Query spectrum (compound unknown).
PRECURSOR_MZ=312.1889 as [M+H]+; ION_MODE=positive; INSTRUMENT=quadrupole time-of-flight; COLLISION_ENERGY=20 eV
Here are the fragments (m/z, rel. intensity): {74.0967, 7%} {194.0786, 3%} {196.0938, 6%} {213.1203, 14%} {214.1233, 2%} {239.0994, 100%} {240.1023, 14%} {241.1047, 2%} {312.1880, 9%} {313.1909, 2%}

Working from [M+H]+: M = 312.1889 - 1.0073 = 311.1816 Da.
Accurate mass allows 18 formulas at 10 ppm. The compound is C16H23F2N3O (+2.3 ppm, 6 rings plus double bonds).
Sub-formulas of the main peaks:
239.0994 C12H13F2N2O+, loss of C4H11N
213.1203 C11H15F2N2+, loss of C5H9NO
196.0938 C11H12F2N+, loss of C5H12N2O
74.0967 C4H12N+, loss of C12H12F2N2O
These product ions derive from N(CC1CCN(c2ccc(F)c(F)c2)C1)C(=O)NC(C)CC, molecular formula C16H23F2N3O.
Stereochemistry: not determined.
